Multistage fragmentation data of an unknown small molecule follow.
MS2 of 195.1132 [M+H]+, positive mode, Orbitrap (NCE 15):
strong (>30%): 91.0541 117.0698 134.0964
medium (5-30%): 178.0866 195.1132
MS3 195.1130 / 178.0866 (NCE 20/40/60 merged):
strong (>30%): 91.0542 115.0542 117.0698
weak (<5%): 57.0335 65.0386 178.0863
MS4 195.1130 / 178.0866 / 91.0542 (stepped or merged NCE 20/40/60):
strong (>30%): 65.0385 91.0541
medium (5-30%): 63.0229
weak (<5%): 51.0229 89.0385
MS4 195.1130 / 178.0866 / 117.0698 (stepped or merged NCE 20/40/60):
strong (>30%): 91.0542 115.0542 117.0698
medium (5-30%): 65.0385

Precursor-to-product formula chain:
C10H15N2O2+, minus H3N gives C10H12NO2+, minus C3H5NO2 gives C7H7+
C10H15N2O2+, minus H3N gives C10H12NO2+, minus CH3NO2 gives C9H9+
- Molecular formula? C10H14N2O2
- Canonical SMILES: NC(=O)OCC(N)Cc1ccccc1
- Name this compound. Solriamfetol
